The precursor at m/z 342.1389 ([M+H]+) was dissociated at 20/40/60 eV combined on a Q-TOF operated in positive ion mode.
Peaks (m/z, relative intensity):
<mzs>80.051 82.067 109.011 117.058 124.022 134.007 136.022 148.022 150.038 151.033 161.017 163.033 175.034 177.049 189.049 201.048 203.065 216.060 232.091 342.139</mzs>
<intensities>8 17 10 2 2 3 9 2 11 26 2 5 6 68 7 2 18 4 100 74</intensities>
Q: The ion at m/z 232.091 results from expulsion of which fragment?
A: C5H6N2O
Q: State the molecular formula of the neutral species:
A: C17H19N5OS
Q: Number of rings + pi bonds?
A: 11
Q: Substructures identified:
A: tertiary amine, aniline nitrogen, benzene ring, piperazine, thiazole
Q: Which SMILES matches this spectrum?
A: c1ccc2sc(N3CCN(Cc4noc(C5CC5)n4)CC3)nc2c1
